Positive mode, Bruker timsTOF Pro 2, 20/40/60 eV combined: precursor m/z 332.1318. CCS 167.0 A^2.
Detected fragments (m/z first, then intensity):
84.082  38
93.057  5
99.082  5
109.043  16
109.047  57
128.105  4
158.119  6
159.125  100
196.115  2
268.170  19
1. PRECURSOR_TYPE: [M+H]+
2. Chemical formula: C15H22FNO4S
3. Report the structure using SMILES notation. COCC1CN(S(=O)(=O)Cc2ccccc2F)CC(C)(C)O1
